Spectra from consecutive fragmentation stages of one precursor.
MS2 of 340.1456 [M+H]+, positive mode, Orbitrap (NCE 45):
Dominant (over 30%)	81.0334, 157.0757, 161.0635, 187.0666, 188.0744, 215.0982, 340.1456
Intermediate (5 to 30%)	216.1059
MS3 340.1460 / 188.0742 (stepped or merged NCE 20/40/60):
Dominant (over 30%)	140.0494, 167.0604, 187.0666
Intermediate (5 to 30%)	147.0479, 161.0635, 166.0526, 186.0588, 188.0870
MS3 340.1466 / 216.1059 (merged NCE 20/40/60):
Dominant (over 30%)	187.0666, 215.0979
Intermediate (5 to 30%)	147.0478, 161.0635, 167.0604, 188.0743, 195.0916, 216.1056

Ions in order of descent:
C19H19FN3O2+, minus C8H10NO2 gives C11H9FN2+
C19H19FN3O2+, minus C6H6NO2 gives C13H13FN2+
1. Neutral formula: C19H18FN3O2
2. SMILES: c12nccc(N3CCCC3C(=O)NCc3ccco3)c1cccc2F
